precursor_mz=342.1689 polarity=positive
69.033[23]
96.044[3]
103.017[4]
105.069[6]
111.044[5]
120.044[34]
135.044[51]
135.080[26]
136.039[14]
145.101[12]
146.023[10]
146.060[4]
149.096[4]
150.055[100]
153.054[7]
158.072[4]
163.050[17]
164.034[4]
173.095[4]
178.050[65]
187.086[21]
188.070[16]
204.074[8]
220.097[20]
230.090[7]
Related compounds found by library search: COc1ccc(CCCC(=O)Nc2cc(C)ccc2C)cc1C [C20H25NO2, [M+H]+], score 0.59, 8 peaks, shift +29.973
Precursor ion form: [M+H]+
Candidate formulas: C15H23F4NO3 (+0.6 ppm), C11H22F3N7S (+2.0 ppm), C10H21F2N7O4 (-2.0 ppm), C18H25F2NOS (-2.5 ppm), C20H23NO4 (-3.2 ppm); 20 CHNOPSFCl formulas within 5 ppm
Empirical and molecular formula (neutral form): C20H23NO4
Note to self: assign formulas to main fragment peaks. 178.050 C9H8NO3+; 150.055 C8H8NO2+; 135.080 C9H11O+; 135.044 C8H7O2+; 120.044 C7H6NO+
Molecular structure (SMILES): COC(=O)c1cccc(NC(=O)CCCOc2ccc(C)cc2C)c1
MS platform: Orbitrap ID-X
Collision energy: NCE 60
